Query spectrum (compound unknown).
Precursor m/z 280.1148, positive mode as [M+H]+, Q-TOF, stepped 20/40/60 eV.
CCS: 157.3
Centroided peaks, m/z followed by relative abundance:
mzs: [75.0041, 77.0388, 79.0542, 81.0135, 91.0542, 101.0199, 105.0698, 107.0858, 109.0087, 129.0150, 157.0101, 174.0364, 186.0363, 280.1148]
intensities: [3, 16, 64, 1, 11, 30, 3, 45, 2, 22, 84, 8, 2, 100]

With [M+H]+ as the ion type, we get M = 280.1148 - 1.0073 = 279.1075.
22 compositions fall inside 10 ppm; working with C15H15F2NO2 (+1.6 ppm; RDBE 8).
Fragment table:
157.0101 C7H3F2O2+, loss of C8H13N
129.0150 C6H3F2O+, loss of C9H13NO
107.0858 C8H11+, loss of C7H5F2NO2
101.0199 C5H3F2+, loss of C10H13NO2
79.0542 C6H7+, loss of C9H9F2NO2
Substructures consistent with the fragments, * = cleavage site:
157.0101 *C(=O)c1c(F)ccc(O)c1F
129.0150 *c1c(F)ccc(O)c1F
107.0858 *C1C2C3CCC(C3)C12
So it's O=C(NC1C2C3CCC(C3)C12)c1c(F)ccc(O)c1F, which fits C15H15F2NO2.
